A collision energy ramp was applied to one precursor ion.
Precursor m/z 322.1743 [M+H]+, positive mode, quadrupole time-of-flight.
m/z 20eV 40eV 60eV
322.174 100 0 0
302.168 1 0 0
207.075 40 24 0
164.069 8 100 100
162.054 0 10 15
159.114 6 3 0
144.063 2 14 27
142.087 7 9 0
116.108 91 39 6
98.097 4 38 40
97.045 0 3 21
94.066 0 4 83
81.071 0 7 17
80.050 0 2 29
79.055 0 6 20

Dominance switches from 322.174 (C14H23F3N3O2+) to 164.069 (C9H10NO2+) across the collision energy range.
Question: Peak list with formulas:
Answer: 207.075 C8H10F3N2O+; 164.069 C9H10NO2+; 116.108 C6H14NO+; 98.097 C6H12N+; 81.071 C6H9+
Question: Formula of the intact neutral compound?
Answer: C14H22F3N3O2
Question: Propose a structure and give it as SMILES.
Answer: C1NCC2(CNC(=O)N3CC(O)(C(C)C)C3)CC12C(F)(F)F
